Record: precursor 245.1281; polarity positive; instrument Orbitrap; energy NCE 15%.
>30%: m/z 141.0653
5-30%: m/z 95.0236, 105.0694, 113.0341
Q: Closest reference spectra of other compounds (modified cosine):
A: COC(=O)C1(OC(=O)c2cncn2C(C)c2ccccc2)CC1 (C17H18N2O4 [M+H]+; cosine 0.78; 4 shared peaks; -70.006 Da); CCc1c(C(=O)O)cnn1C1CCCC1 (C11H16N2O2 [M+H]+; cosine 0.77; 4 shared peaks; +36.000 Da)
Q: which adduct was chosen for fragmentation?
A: [M+H]+
Q: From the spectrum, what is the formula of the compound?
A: C14H16N2O2
Q: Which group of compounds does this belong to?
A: Azoles / Imidazoles
Q: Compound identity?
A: Etomidate
Q: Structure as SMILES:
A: CCOC(=O)c1cncn1C(C)c1ccccc1
